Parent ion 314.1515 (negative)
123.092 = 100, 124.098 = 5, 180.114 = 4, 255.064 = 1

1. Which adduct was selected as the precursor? [M-H]-
2. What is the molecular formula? C17H21N3O3
3. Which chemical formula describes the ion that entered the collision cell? C17H20N3O3-
4. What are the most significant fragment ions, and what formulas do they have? 180.114 C9H14N3O-, 123.092 C7H11N2-
5. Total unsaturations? 9
6. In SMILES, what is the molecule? CC(C)c1cc(C(=O)N(C)Cc2ccc(C(=O)O)cc2)n(C)n1
7. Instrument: Bruker timsTOF Pro 2
8. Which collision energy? 60 eV
9. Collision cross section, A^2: 192.5
